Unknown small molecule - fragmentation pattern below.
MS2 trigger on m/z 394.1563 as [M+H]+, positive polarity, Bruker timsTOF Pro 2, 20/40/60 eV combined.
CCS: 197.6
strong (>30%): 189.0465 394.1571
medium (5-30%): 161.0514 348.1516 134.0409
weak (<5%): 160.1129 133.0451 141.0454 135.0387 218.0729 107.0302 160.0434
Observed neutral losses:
CH2O2 (formic acid (or H2O + CO)) to 348.1516
Molecular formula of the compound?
C22H20FN3O3
Putative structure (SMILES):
O=C(c1ccc(-n2cccn2)c(F)c1)N1CCC(C(=O)O)(c2ccccc2)CC1
